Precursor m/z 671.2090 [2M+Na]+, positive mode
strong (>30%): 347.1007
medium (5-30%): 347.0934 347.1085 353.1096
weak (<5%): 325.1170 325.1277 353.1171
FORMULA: C18H16N2O4
PRECURSOR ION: C36H32N4NaO8+
INSTRUMENT: Bruker timsTOF Pro 2
COLLISION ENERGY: 20 eV
CCS: 247.1
